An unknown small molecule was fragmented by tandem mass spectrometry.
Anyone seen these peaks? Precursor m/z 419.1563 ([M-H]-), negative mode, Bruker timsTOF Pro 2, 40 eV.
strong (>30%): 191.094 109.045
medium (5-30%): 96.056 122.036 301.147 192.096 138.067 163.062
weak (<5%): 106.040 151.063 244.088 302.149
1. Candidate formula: C20H25FN4O3S
2. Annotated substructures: amide, sulfone, tertiary amine, benzene ring, pyrazole, aryl fluoride
3. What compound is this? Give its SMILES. N(CC(=O)Nc1cc(C)nn1C1CCS(=O)(=O)C1)(Cc1cccc(F)c1)C1CC1
